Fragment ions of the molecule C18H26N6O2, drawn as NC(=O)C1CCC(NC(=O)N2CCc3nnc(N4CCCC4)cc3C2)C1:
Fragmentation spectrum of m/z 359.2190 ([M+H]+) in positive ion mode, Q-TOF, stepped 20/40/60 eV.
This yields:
over 30%: [359.2192 [C18H27N6O2+], 203.1294 [C11H15N4+], 205.1454 [C11H17N4+], 231.1245 [C12H15N4O+]]
5 to 30%: [202.1216, 134.0720 [C7H8N3+], 177.1276]
up to 5%: [176.1187 [C10H14N3+]]
